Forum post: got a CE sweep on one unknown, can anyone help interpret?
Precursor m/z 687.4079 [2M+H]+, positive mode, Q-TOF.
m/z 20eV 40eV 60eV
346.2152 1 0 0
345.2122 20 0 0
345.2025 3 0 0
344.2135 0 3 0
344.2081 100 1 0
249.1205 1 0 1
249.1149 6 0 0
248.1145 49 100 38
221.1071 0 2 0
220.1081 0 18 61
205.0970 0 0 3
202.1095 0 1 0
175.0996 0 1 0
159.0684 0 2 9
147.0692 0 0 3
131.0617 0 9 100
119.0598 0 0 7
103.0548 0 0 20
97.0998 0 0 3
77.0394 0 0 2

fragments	344.2081 C18H26N5O2+, 248.1145 C11H14N5O2+
formula	C18H25N5O2
smiles	CC(OC1CCCCCC1)C(=O)NCc1ccc(-c2nnn[nH]2)cc1
name	2-(cycloheptyloxy)-N-{[4-(1H-1,2,3,4-tetrazol-5-yl)phenyl]methyl}propanamide
